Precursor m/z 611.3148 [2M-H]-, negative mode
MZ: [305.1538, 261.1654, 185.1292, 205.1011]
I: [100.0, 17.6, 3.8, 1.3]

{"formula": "C13H26N2O4S", "precursor_ion": "C26H51N4O8S2-", "smiles": "CCCCS(=O)(=O)N1CCCC(N(C)CC(=O)O)CC1", "name": "2-{[1-(butane-1-sulfonyl)azepan-4-yl](methyl)amino}acetic acid", "instrument": "Bruker timsTOF Pro 2", "collision_energy": "40 eV", "ccs": "238.1"}
